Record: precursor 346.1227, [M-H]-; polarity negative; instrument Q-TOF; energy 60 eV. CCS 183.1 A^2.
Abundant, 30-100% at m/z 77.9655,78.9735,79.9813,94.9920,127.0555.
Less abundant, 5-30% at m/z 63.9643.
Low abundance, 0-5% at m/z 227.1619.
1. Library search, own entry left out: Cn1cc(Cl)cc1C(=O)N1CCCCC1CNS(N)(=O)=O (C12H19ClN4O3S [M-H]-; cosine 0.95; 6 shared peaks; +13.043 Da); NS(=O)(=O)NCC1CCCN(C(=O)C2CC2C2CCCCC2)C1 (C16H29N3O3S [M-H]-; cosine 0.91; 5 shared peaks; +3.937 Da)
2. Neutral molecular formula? C17H21N3O3S
3. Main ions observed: 127.0555 C10H7-, 94.9920 H3N2O2S-, 79.9813 H2NO2S-, 78.9735 HNO2S-, 77.9655 NO2S-
4. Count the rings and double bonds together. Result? 9
5. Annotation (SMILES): C1CCC(CNS(N)(=O)=O)CN1C(=O)c1cccc2ccccc12
6. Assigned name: N-{[1-(naphthalene-1-carbonyl)piperidin-3-yl]methyl}aminosulfonamide
